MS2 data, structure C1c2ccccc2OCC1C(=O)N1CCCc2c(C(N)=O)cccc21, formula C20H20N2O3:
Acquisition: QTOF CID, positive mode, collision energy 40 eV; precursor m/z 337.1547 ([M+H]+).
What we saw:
Ion m/z    Int.
105.0706   78
106.0658   65
107.0501   12
132.0812   15
133.0651   100
134.0968   95
146.0971   26
160.0768   24
175.0494   15
177.1028   22
186.0560   11
186.0921   31
188.1079   14
189.1025   10
203.0825   10
231.1136   12
